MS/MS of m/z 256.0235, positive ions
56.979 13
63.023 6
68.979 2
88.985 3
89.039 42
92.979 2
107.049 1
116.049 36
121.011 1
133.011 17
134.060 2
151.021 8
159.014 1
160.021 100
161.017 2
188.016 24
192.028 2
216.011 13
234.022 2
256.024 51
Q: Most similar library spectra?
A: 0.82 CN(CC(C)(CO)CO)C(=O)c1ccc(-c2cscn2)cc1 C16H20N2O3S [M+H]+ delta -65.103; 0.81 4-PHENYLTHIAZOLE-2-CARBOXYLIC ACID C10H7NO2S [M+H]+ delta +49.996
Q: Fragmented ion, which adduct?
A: [M+H]+
Q: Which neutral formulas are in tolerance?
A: C11H7F2NO2S (-1.3 ppm), C7H6N5O4P (+1.9 ppm), C13H5NO5 (-2.2 ppm), C9HF4N5 (-2.3 ppm), C8H14ClNO2S2 (+3.0 ppm); 10 CHNOPSFCl formulas within 5 ppm
Q: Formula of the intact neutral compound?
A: C11H7F2NO2S
Q: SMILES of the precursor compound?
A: O=C(O)c1sc(-c2ccccc2)nc1C(F)F
Q: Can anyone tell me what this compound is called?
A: 4-(difluoromethyl)-2-phenyl-1,3-thiazole-5-carboxylic acid
Q: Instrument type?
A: Orbitrap ID-X, MSn scans merged into one pseudo-MS2
Q: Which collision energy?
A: merged NCE 20/40/45/60
